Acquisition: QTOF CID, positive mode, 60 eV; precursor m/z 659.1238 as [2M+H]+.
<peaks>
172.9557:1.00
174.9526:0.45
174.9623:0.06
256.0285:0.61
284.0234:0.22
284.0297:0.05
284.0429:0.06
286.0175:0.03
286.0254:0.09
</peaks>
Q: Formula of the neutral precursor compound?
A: C15H17Cl2NO3
Q: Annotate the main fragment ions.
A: 284.0234 C13H12Cl2NO2+, 256.0285 C12H12Cl2NO+, 172.9557 C7H3Cl2O+
Q: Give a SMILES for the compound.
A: CCOC(=O)C1CCCN(C(=O)c2cc(Cl)cc(Cl)c2)C1
